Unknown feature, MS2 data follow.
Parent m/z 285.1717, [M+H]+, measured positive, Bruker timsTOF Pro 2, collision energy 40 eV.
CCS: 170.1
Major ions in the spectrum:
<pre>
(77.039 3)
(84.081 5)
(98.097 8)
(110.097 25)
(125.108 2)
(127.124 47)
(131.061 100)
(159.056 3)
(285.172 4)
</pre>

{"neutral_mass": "284.1637", "precursor_ion": "C16H21N4O+", "fragments": "131.061 C8H7N2+; 127.124 C7H15N2+; 110.097 C7H12N+", "diagnostic_ions": "84.081 = tetrahydropyridinium (piperidine type); 77.039 = phenyl", "formula": "C16H20N4O", "rdbe": "9", "groups": "amide; secondary amine; benzene ring; piperidine; pyrrolidine; pyrazole", "smiles": "O=C(Cc1ccc2cn[nH]c2c1)N1CCCC2CNCC21"}
